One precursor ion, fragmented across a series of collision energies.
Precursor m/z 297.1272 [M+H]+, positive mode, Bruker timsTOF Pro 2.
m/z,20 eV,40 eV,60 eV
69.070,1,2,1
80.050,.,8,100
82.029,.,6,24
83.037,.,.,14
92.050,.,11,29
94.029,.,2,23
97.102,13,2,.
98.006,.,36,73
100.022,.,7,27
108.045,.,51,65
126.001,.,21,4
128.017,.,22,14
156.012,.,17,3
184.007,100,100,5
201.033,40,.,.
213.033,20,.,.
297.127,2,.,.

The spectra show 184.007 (C7H6NO3S+) as the strongest signal at low energy, with 80.050 (C5H6N+) taking its place at high energy.
{"fragments": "213.033 C8H9N2O3S+; 201.033 C7H9N2O3S+; 184.007 C7H6NO3S+; 156.012 C6H6NO2S+; 128.017 C5H6NOS+; 126.001 C5H4NOS+; 108.045 C6H6NO+; 100.022 C4H6NS+", "formula": "C14H20N2O3S", "smiles": "c1ccc(S(C)(=O)=O)c(C(=O)NCC2(C(C)C)CC2)n1"}
